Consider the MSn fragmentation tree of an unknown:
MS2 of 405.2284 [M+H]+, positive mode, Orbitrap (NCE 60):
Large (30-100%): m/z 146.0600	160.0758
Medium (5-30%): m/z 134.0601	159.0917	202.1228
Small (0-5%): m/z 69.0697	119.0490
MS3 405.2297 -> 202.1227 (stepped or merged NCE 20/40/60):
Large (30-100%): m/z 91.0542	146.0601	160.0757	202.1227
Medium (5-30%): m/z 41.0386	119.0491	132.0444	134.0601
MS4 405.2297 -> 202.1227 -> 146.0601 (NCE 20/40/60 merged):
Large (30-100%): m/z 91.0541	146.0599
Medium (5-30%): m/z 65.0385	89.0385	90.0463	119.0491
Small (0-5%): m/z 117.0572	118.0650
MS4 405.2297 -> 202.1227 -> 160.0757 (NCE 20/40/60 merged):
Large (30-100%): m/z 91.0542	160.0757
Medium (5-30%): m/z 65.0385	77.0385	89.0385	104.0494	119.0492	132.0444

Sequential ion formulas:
C24H29N4O2+ -(C11H13N3O)-> C13H16NO+ -(C4H8)-> C9H8NO+
C24H29N4O2+ -(C11H13N3O)-> C13H16NO+ -(C3H6)-> C10H10NO+
Q: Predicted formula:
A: C24H28N4O2
Q: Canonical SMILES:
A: CC(C)CC(C(=O)NCCCc1nc2ccccc2[nH]1)N1Cc2ccccc2C1=O
